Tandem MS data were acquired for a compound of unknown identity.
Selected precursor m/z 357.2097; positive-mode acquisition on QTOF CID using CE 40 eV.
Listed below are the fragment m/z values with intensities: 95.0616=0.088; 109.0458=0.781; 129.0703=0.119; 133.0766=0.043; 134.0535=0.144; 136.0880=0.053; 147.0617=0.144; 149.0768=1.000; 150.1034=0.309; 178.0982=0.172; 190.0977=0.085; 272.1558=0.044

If [M+H]+ is correct, the neutral compound is 357.2097 - 1.0073 = 356.2024 Da.
formula_candidates=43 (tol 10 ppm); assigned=C20H25FN4O; error=+3.3 ppm; rdbe=10
Taking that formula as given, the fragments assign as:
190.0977 C10H12N3O+, loss of C10H14FN
178.0982 C9H12N3O+, loss of C11H14FN
149.0768 C10H10F+, loss of C10H16N4O
147.0617 C10H8F+, loss of C10H18N4O
134.0535 C9H7F+, loss of C11H19N4O
129.0703 C10H9+, loss of C10H17FN4O
109.0458 C7H6F+, loss of C13H20N4O; fluorobenzyl
Confirmed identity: (5R,6R)-5-{[3-(3-fluorophenyl)cyclobutyl]amino}-1-methyl-6-(1-methyl-1H-pyrazol-5-yl)piperidin-2-one, C20H25FN4O, CN1C(=O)CCC(NC2CC(c3cccc(F)c3)C2)C1c1ccnn1C
